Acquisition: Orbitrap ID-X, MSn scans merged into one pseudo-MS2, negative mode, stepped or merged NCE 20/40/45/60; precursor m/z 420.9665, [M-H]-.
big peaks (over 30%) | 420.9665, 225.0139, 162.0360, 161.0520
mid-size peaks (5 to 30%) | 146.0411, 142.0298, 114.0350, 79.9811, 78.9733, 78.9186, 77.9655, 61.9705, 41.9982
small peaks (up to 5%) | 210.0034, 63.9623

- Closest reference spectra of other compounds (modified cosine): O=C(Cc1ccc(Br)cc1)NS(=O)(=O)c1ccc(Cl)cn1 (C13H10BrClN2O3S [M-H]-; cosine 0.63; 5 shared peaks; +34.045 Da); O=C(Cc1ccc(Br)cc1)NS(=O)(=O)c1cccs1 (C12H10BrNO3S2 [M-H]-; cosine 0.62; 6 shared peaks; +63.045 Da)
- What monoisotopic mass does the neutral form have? 421.9736
- Formula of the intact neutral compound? C17H12BrFN2O3S
- m/z 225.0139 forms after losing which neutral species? C8H5BrO
- Canonical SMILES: O=C(Cc1ccc(Br)cc1)NS(=O)(=O)c1ccc(F)c2ncccc12
